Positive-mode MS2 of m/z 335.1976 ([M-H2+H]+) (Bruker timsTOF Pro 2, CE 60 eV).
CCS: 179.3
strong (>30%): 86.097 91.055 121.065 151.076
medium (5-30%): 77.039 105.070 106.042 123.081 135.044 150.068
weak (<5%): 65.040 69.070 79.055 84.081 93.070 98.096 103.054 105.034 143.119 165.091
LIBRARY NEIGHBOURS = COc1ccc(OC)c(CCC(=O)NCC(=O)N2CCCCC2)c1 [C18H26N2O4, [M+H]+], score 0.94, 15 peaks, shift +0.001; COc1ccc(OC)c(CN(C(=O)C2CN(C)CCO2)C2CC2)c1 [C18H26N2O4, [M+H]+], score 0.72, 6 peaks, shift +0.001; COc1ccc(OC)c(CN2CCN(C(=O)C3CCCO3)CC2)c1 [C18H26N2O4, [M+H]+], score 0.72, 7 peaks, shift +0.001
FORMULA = C19H24N6
GROUPS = secondary amine; benzene ring; imidazole; pyrazole
SMILES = Cc1cc2n(n1)CC(CNCc1cccc(Cn3ccnc3)c1)CN2
